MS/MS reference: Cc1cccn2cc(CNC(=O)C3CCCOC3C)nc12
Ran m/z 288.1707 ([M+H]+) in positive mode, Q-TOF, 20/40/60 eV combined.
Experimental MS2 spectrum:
92.050=8 [C6H6N+] 99.081=4 [C6H11O+] 119.061=23 [C7H7N2+] 145.077=100 [C9H9N2+] 162.103=6 [C9H12N3+] 288.171=76 [C16H22N3O2+]
CCS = 168.4
